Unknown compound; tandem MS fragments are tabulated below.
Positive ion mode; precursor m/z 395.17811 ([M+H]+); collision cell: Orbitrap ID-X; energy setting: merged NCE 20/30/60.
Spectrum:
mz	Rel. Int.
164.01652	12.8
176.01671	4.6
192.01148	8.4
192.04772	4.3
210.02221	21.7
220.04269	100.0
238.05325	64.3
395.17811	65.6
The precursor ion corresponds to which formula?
C23H27N2O2S+
Suggest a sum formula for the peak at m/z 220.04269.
C11H10NO2S+
Q: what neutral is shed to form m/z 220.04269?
C12H17N
Empirical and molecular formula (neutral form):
C23H26N2O2S
Total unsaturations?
12
What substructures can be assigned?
amide; benzene ring; pyridine; piperidine; thiophene
Which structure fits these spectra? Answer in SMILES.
CCn1ccc2sc(C)c(C(=O)N3CCC(Cc4ccccc4)CC3)c2c1=O
What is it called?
3-(4-BENZYLPIPERIDINE-1-CARBONYL)-5-ETHYL-2-METHYL-4H,5H-THIENO[3,2-C]PYRIDIN-4-ONE
